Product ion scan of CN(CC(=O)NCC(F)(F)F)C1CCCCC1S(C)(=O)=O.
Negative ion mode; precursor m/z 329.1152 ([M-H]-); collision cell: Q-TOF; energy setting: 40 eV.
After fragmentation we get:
dominant (over 30%): [78.9861 / 149.0533 / 169.0599]
intermediate (5 to 30%): [63.9619 / 68.9961 / 109.0415 / 129.0470]
minor (up to 5%): [98.0232 / 249.1223]
Ion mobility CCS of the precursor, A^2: 167.2
